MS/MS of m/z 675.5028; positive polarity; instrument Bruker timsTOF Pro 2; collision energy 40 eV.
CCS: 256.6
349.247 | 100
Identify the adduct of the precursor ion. [2M+Na]+
Molecular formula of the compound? C18H34N2O3
Which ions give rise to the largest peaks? 349.247 C18H34N2NaO3+
